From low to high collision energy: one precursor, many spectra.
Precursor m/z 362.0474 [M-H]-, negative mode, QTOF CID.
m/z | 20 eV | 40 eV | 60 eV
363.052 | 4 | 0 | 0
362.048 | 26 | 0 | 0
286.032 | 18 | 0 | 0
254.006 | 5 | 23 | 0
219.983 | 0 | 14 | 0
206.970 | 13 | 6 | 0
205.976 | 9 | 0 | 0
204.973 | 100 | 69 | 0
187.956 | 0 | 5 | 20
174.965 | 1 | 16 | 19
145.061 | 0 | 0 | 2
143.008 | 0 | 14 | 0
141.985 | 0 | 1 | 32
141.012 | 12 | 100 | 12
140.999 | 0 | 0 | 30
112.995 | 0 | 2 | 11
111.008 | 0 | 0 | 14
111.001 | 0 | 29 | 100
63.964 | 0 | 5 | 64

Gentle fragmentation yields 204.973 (C7H6ClO3S-) as the main ion, while stronger fragmentation makes 111.001 (C6H4Cl-) the main ion.
{"fragments": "286.032 C12H13ClNO3S-; 254.006 C11H9ClNO2S-; 219.983 C7H7ClNO3S-; 204.973 C7H6ClO3S-; 187.956 C6H3ClNO2S-; 141.012 C7H6ClO-; 111.008 C5H3O3-; 111.001 C6H4Cl-", "formula": "C14H18ClNO6S", "smiles": "COCC1(C(=O)O)CCCN1S(=O)(=O)c1ccc(Cl)cc1OC"}
